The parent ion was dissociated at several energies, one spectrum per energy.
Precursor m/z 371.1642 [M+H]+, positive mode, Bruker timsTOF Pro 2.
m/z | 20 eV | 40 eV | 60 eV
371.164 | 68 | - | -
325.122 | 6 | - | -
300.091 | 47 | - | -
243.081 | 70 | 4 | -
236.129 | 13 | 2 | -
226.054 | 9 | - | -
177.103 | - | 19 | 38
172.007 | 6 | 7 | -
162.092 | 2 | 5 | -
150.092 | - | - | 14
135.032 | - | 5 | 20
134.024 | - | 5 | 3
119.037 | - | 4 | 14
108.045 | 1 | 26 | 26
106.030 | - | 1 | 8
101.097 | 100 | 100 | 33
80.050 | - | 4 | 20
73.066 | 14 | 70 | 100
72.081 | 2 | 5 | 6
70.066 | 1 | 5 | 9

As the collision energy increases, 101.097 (C6H13O+) gives way to 73.066 (C4H9O+) as the dominant ion.
fragments: 300.091 C13H18NO5S+, 243.081 C10H15N2O3S+, 236.129 C13H18NO3+, 150.092 C9H12NO+, 135.032 C7H5NO2+, 119.037 C7H5NO+, 108.045 C6H6NO+, 101.097 C6H13O+
formula: C17H26N2O5S
smiles: Oc1ccc(S(=O)(=O)N2CCCC2)cc1NC(=O)C(OCC)C(C)C
